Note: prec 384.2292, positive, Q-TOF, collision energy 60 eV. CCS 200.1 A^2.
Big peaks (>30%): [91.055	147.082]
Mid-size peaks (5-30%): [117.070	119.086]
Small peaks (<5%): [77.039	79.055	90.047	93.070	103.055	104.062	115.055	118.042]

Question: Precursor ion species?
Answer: [M+H]+
Question: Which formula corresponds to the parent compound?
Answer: C22H29N3O3
Question: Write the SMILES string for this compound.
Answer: CCCc1ccc(C(=O)NC2(c3nc(C4CCCC4)no3)CCOCC2)cc1
